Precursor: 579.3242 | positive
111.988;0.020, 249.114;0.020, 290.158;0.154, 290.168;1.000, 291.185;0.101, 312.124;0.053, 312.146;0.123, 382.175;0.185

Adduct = [2M+H]+
Formula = C16H20FN3O
Instrument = Bruker timsTOF Pro 2
Collision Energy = 20 eV
Ccs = 238.2
